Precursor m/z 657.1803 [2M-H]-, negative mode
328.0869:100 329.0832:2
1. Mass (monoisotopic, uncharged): 329.0933
2. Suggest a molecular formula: C14H19NO6S
3. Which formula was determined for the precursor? C28H37N2O12S2-
4. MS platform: Bruker timsTOF Pro 2
5. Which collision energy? 20 eV
6. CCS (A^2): 236.1
